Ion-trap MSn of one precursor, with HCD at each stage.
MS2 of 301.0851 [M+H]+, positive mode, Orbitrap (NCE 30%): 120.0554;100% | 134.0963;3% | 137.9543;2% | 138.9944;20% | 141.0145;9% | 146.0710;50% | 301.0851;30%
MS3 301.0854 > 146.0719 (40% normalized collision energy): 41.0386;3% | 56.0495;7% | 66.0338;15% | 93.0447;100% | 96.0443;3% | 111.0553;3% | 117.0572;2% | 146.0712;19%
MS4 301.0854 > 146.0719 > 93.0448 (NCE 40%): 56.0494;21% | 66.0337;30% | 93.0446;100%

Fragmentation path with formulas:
C15H14ClN4O+ -(C7H6ClNO)-> C8H8N3+ -(C3H3N)-> C5H5N2+
Which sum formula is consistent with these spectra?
C15H13ClN4O
Translate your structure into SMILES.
CC(NC(=O)c1ccc(Cl)cc1)c1nnc2ccccn12
